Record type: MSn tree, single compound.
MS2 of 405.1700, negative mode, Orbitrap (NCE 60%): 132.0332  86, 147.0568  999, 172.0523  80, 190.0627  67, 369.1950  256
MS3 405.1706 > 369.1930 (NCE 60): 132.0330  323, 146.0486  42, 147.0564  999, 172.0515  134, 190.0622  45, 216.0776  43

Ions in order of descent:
C20H26ClN4O3- -(ClH)-> C20H25N4O3-
{"adduct": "[M+Cl]-", "formula": "C20H26N4O3", "smiles": "C1CCC(C(=O)N2CCC(NC(=O)c3ccc4[nH]c(=O)n(C)c4c3)C2)CC1"}
